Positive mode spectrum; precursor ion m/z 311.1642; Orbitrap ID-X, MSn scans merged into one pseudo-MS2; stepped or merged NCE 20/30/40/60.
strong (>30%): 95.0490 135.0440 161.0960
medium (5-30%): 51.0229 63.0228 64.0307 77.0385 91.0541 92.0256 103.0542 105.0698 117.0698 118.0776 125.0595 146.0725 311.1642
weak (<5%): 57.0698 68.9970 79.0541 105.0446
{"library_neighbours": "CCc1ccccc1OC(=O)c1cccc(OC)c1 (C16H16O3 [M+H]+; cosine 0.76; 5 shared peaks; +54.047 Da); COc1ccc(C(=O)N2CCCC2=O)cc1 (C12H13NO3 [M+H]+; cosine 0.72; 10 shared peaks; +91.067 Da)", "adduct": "[M+H]+", "candidate_formulas": "C20H22O3 (+0.1 ppm), C18H24F2S (+0.8 ppm), C15H22F4O2 (+4.3 ppm); 15 CHNOPSFCl formulas within 5 ppm", "formula": "C20H22O3", "class": "Linear 1,3-diarylpropanoids / Chalcones and dihydrochalcones", "smiles": "C(C(=O)c1ccc(OC)cc1)C(=O)c1ccc(C(C)(C)C)cc1", "name": "Avobenzone"}
